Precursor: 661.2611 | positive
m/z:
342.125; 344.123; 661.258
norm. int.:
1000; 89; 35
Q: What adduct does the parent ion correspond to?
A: [2M+Na]+
Q: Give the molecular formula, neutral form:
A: C16H21N3O2S
Q: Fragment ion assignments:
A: 342.125 C16H21N3NaO2S+
Q: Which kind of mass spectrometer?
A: Bruker timsTOF Pro 2
Q: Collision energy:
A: 20 eV
Q: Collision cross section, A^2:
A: 244.5
